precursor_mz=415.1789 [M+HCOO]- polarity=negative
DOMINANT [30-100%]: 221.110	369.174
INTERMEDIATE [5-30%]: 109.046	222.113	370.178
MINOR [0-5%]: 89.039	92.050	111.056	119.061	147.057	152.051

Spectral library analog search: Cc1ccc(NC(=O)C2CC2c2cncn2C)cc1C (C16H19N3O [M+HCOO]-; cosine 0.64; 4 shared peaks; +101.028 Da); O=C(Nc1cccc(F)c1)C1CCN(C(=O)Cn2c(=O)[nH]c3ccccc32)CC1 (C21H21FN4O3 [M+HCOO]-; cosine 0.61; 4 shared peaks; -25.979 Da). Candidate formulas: C20H23FN4O2 (+0.5 ppm), C21H27N2O2P (-0.9 ppm), C15H26N6O3S (+5.4 ppm), C20H32ClO2P (-5.8 ppm); 63 CHNOPSFCl formulas within 10 ppm. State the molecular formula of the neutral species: C20H23FN4O2. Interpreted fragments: 369.174 C20H22FN4O2-, 221.110 C12H14FN2O-, 109.046 C7H6F-. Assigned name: 4-(3-fluoro-4-methylbenzoyl)-N-[(3-methylpyridin-4-yl)methyl]piperazine-1-carboxamide. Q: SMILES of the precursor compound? Cc1ccc(C(=O)N2CCN(C(=O)NCc3ccncc3C)CC2)cc1F. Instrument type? Bruker timsTOF Pro 2. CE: 20/40/60 eV combined. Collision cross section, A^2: 276.1.
